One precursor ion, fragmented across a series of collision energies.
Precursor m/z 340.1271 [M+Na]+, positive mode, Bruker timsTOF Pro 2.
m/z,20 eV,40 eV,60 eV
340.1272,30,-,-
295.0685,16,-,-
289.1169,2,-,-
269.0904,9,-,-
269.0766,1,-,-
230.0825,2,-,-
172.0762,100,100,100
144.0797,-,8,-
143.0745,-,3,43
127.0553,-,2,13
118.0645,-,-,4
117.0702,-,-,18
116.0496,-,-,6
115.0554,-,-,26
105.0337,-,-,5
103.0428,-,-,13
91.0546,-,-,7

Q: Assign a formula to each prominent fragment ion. 295.0685 C14H12N2NaO4+; 172.0762 C11H10NO+; 143.0745 C10H9N+; 127.0553 C10H7+; 115.0554 C9H7+; 103.0428 C7H5N+
Identify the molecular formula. C16H19N3O4
Annotation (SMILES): CCNC(=O)NC(=O)COC(=O)c1ccc(N2CC=CC2)cc1
